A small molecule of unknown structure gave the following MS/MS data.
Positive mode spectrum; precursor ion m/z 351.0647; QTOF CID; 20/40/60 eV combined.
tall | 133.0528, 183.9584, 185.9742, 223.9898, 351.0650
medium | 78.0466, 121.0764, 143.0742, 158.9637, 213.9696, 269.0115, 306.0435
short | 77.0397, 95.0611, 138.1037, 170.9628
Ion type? [M+H]+. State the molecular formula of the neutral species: C17H16Cl2N2O2. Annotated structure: CC(CNC(=O)C(=O)Nc1cc(Cl)cc(Cl)c1)c1ccccc1.
